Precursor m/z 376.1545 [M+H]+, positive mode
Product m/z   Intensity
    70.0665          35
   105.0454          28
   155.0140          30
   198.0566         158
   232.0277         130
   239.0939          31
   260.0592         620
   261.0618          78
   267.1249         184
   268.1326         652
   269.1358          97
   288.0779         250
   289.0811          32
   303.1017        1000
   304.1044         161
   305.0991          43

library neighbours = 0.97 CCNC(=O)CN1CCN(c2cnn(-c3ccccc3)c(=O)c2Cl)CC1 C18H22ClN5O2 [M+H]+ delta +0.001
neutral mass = 375.1462
formula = C18H22ClN5O2
smiles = CN(C)C(=O)CN1CCN(c2cnn(-c3ccccc3)c(=O)c2Cl)CC1
instrument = Bruker timsTOF Pro 2
collision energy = 40 eV
ccs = 199.7
